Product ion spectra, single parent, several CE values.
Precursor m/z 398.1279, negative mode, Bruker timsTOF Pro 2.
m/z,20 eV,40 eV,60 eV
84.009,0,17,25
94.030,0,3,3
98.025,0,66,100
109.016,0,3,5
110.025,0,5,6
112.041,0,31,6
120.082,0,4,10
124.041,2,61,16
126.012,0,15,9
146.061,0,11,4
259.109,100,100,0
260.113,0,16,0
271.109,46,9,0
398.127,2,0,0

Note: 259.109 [C14H15N2O3-] is the top peak at low CE, replaced by 98.025 [C4H4NO2-] once the energy is high.
Question: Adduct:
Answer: [M-H]-
Question: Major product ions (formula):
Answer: 271.109 C15H15N2O3-, 259.109 C14H15N2O3-, 146.061 C9H8NO-, 126.012 C6H5ClN-, 124.041 C6H6NO2-, 120.082 C8H10N-, 112.041 C5H6NO2-, 98.025 C4H4NO2-
Question: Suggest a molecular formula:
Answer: C21H22ClN3O3
Question: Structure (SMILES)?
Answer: Cc1cccc(C)c1NC(=O)CNC(=O)C1CC(=O)N(c2ccc(Cl)cc2)C1
